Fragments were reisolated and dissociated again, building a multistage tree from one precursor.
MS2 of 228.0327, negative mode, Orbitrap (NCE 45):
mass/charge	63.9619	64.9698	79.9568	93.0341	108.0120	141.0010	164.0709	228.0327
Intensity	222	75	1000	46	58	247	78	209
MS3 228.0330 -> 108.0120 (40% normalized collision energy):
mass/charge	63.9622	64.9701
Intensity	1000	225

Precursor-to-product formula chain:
C9H10NO4S- -(C7H4O2)-> C2H6NO2S-
{"adduct": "[M-H]-", "formula": "C9H11NO4S", "smiles": "c1(C(=O)O)ccccc1S(=O)(=O)N(C)C"}
